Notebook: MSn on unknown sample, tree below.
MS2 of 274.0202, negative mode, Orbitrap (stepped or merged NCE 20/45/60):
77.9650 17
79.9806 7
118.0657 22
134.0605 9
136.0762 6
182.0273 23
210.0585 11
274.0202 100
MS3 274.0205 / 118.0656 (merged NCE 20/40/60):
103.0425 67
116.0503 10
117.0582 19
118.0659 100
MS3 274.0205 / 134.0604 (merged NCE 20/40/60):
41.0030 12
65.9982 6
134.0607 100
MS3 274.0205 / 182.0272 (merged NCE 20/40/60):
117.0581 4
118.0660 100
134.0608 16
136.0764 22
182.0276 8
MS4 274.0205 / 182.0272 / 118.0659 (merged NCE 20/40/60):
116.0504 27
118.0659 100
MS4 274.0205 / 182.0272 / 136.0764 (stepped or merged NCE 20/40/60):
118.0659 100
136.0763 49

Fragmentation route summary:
C10H12NO4S2-, minus C2H4O2S gives C8H8NO2S-
- Ion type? [M-H]-
- Elemental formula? C10H13NO4S2
- Which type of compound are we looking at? Organoheterocyclic compounds / Thiochromanes
- Which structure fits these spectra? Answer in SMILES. Cc1cc2c(cc1S(N)(=O)=O)S(=O)(=O)CCC2
- Which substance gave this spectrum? meticrane
